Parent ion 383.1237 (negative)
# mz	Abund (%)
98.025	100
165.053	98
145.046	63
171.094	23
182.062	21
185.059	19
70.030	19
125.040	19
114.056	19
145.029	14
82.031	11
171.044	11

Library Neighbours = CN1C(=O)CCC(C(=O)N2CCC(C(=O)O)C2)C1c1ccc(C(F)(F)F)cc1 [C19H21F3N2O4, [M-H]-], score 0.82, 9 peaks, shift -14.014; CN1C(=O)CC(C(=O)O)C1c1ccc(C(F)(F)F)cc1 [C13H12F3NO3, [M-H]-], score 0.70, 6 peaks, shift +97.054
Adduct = [M-H]-
Formula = C18H19F3N2O4
Precursor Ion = C18H18F3N2O4-
Groups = carboxylic acid; amide; lactam; benzene ring; pyrrolidine; trifluoromethyl
Smiles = CN1C(=O)CC(C(=O)N2CCC(C(=O)O)C2)C1c1ccc(C(F)(F)F)cc1
Instrument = Bruker timsTOF Pro 2
Collision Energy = 60 eV
Ccs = 194.3
